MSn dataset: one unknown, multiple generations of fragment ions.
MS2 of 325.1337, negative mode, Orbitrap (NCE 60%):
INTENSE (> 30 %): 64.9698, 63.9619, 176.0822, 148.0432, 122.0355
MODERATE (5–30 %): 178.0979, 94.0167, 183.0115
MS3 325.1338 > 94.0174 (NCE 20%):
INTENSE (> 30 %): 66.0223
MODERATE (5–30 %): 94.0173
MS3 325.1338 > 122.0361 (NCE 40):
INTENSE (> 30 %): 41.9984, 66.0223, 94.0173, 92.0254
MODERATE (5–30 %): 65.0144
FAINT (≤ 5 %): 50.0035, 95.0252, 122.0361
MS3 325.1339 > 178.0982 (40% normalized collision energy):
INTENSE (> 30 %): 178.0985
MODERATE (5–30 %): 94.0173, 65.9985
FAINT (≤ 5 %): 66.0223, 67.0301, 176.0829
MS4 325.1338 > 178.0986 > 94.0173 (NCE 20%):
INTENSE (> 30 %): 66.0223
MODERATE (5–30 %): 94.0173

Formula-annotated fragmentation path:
C14H21N4O3S- -(C10H19N2O2S)-> C4H2N2O-
C14H21N4O3S- -(C9H17NO2S)-> C5H4N3O-
C14H21N4O3S- -(C5H9NO2S)-> C9H12N3O- -(C5H10N)-> C4H2N2O-
1. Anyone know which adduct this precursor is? [M-H]-
2. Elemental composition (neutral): C14H22N4O3S
3. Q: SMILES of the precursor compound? O=C(c1cn[nH]c1)N1CCC(S(=O)(=O)N2CCCCC2)CC1
